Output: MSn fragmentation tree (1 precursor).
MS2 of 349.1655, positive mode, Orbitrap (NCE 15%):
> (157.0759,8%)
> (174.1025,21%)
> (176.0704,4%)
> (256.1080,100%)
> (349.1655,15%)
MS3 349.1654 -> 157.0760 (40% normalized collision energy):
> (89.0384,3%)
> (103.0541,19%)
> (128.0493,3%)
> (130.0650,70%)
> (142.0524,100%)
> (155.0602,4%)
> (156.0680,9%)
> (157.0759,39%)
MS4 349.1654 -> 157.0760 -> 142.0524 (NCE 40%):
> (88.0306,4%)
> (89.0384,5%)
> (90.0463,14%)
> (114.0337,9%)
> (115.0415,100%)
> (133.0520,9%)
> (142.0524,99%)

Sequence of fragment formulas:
C20H21N4O2+ -(C10H12N2O2)-> C10H9N2+ -(CH3)-> C9H6N2+
- How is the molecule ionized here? [M+H]+
- Give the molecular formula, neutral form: C20H20N4O2
- What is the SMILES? Cc1[nH]c2ccccc2c1C=NNC(=O)CCC(=O)Nc1ccccc1
- Proper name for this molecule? 4-{2-[(2-methyl-1H-indol-3-yl)methylene]hydrazino}-4-oxo-N-phenylbutanamide
